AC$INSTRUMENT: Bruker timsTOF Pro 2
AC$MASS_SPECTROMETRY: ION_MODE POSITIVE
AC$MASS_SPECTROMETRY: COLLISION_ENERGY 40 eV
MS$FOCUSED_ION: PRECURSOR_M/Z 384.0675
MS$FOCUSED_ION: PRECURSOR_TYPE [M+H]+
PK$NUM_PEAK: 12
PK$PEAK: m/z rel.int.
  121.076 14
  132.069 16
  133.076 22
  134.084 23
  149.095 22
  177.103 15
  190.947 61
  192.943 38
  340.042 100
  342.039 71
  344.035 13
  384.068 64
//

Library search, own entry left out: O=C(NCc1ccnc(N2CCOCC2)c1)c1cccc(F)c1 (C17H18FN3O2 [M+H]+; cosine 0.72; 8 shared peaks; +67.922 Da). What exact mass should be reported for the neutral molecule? 383.0604. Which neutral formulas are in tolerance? C17H16Cl2FN3O2 (-0.4 ppm), C10H12ClF6N5O2 (+4.8 ppm), C10H15ClFN7O4S (+6.1 ppm), C21H9F4NO2 (+8.6 ppm), C13H19ClF5NS2 (+9.0 ppm); 168 CHNOPSFCl formulas within 10 ppm. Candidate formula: C17H16Cl2FN3O2. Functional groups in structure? amide, benzene ring, pyridine, morpholine, aryl fluoride, aryl chloride. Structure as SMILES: O=C(NCc1ccnc(N2CCOCC2)c1)c1cc(F)c(Cl)cc1Cl.
